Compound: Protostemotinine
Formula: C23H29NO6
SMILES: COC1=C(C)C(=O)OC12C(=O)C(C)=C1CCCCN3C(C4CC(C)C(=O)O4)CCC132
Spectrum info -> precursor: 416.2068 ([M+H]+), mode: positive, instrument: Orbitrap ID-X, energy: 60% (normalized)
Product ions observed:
m/e  abundance
174.128  100
190.123  91
162.128  85
289.168  73
288.160  40
136.112  32
272.165  30
134.096  30
